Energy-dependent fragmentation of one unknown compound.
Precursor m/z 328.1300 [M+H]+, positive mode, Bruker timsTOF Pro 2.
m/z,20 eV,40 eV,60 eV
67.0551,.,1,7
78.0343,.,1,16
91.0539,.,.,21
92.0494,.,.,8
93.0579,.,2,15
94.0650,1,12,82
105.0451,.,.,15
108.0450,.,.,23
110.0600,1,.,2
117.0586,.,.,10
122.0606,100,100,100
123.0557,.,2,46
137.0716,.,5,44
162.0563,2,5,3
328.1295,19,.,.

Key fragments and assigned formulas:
137.0716 C7H9N2O+; 123.0557 C6H7N2O+; 122.0606 C7H8NO+; 108.0450 C6H6NO+; 105.0451 C6H5N2+; 94.0650 C6H8N+; 93.0579 C6H7N+; 78.0343 C5H4N+
Best-fit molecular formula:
C17H17N3O4
Annotated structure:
COc1ccc(CNC(=O)C(C)n2c(=O)oc3ccccc32)cn1
